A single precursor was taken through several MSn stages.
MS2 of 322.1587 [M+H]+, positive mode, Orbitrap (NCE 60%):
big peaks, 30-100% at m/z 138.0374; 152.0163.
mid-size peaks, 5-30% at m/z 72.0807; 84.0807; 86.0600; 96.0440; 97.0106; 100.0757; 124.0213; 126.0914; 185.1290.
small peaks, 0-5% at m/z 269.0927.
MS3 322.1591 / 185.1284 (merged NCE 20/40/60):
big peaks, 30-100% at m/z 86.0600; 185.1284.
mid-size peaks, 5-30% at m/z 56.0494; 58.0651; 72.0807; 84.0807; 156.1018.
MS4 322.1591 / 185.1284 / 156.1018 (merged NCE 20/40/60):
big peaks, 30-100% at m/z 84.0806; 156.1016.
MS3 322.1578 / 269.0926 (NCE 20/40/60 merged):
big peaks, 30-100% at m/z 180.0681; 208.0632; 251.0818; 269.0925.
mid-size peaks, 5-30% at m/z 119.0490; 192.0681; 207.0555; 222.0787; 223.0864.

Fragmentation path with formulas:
C16H24N3O2S+, minus C7H7NS gives C9H17N2O2+, minus CH3N gives C8H14NO2+
1. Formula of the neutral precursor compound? C16H23N3O2S
2. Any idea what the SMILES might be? C1(C(=O)N2CCCC2)CN(Cc2nc3c(s2)CCC3)CCO1
